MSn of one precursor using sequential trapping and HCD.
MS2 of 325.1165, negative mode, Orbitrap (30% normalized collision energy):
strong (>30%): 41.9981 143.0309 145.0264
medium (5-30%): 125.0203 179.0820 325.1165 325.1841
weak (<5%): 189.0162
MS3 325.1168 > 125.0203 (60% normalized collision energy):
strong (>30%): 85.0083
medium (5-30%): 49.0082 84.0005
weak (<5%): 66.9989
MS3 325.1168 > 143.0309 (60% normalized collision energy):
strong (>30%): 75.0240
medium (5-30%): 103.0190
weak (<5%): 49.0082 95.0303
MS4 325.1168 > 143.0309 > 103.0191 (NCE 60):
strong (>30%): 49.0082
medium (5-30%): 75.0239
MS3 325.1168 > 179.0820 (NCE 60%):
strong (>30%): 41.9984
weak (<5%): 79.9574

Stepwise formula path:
C16H16F3N2O2- -(C9H13FN2O2)-> C7H3F2-
C16H16F3N2O2- -(C7H5F3)-> C9H11N2O2-
Question: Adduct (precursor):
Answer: [M-H]-
Question: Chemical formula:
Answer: C16H17F3N2O2
Question: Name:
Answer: 3-(difluoromethyl)-2-fluoro-N-{6-oxo-5-azaspiro[3.5]nonan-9-yl}benzamide
Question: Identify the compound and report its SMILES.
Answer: O=C1CCC(NC(=O)c2cccc(C(F)F)c2F)C2(CCC2)N1
